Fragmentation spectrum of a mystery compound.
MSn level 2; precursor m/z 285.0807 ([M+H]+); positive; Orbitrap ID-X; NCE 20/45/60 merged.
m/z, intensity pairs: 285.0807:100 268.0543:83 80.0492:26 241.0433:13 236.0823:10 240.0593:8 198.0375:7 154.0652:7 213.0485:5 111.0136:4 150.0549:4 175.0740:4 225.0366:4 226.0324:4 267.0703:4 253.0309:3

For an [M+H]+ ion, the uncharged species has mass 285.0807 - 1.0073 = 284.0734 Da.
Q: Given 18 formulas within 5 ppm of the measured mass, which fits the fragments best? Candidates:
C6H14ClFN8S -0.2 ppm, 81%
C8H11F3N4O4 +0.6 ppm, 86%
C14H12N4OS +0.9 ppm, 96%
C9H15F2N2O4P -1.1 ppm, 79%
With C14H12N4OS, the peak at m/z 111.0136 becomes C5H5NS+; with C8H11F3N4O4 it stays unassigned.
Looks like C14H12N4OS is the answer: fragments fit, +0.9 ppm, RDBE 11.
Given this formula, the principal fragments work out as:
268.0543 C14H10N3OS+, loss of ammonia (H3N)
267.0703 C14H11N4S+, loss of water (H2O)
253.0309 C13H7N3OS+, loss of CH6N
240.0593 C13H10N3S+, loss of CH3NO
175.0740 C9H9N3O+, loss of C5H4NS
111.0136 C5H5NS+, loss of C9H8N3O
80.0492 C5H6N+, loss of C9H7N3OS
The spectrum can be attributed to Nolatrexed, C14H12N4OS, Cc1ccc2[nH]c(N)nc(=O)c2c1Sc1ccncc1.
What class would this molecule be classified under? Organoheterocyclic compounds > Diazanaphthalenes > Benzodiazines
